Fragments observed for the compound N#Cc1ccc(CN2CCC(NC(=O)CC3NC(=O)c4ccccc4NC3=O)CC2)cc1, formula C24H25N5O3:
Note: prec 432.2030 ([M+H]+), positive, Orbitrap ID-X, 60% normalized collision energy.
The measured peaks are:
#1 200.034:0.104
#2 199.123:0.409
#3 175.050:0.972
#4 148.039:0.726
#5 147.055:0.124
#6 145.076:0.041
#7 120.044:0.345
#8 116.049:1.000
#9 92.049:0.040
#10 82.065:0.039
#11 55.054:0.051
